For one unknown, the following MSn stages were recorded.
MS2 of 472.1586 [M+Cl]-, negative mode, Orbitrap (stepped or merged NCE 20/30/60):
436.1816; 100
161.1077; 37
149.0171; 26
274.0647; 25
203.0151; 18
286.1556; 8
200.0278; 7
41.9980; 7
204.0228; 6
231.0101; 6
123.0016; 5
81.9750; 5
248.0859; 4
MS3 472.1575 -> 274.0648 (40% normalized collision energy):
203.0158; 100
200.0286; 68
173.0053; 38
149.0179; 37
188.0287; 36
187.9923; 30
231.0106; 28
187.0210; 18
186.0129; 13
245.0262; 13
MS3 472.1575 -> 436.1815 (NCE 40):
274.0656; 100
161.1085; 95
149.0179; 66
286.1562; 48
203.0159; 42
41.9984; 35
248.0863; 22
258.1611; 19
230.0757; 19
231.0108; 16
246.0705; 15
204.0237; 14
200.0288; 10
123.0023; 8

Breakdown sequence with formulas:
C23H27ClN5O2S- -(C10H15ClN2)-> C13H12N3O2S-
C23H27ClN5O2S- -(ClH)-> C23H26N5O2S-
Question: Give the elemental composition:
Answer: C23H27N5O2S
Question: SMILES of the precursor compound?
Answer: CCCC(NC(=O)c1cnc2snc(C)c2c1)C(=O)Nc1cccc(N2CCCC2)c1
